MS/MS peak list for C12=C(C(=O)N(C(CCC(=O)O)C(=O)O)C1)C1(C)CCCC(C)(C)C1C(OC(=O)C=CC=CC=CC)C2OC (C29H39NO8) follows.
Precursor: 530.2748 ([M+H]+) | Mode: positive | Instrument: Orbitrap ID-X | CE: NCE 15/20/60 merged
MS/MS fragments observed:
peaks = [(93.0699, 9.7), (121.0648, 11.9), (185.1328, 15.3), (187.1484, 30.6), (213.1279, 13.8), (268.1699, 26.9), (300.1963, 12.3), (314.1756, 35.4), (342.1703, 21.1), (360.1807, 100.0), (392.2072, 18.0), (498.2484, 29.8)]
